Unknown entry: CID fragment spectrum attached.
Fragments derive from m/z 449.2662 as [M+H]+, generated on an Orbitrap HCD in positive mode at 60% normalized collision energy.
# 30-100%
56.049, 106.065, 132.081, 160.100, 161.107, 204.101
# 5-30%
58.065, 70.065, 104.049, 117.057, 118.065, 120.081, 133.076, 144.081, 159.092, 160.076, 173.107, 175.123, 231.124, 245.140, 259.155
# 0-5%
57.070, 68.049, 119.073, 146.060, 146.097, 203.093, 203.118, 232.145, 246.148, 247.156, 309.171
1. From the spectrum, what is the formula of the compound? C25H32N6O2
2. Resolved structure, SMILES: Cc1cc(C)nc(-n2nc(C(C)(C)C)cc2OCC(=O)N2CCN(c3ccccc3)CC2)n1
